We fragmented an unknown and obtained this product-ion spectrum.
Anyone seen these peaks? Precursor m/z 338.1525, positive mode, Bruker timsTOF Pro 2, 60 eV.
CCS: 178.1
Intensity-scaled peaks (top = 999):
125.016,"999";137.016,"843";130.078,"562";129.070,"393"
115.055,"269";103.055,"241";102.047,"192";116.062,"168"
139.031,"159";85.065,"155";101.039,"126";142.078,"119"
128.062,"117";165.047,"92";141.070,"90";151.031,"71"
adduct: [M+H]+
formula: C18H24ClNO3
smiles: COC(=O)CC1(CNC2(c3ccc(Cl)cc3)CCOCC2)CC1
